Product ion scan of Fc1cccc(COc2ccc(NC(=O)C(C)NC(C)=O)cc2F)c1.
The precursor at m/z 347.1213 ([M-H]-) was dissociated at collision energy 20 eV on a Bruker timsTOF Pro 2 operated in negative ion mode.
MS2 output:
S (>30%): 125.0285,238.0761 | M (5-30%): 152.0156
Ion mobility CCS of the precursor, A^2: 190.5
